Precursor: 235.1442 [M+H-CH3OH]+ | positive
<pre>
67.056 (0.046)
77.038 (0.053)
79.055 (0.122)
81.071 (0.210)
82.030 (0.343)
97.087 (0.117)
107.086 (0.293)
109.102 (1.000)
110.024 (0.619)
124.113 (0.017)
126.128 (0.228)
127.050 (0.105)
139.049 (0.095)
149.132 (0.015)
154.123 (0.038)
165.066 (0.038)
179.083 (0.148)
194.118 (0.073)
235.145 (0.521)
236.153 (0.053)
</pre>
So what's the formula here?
C14H22N2O3
Structure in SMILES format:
CCCC1(COC)CCCN1C(=O)c1cc(C)no1
Common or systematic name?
5-[2-(methoxymethyl)-2-propylpyrrolidine-1-carbonyl]-3-methyl-1,2-oxazole
Which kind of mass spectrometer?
Bruker timsTOF Pro 2
Collision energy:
20/40/60 eV combined
Collision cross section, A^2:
152.3
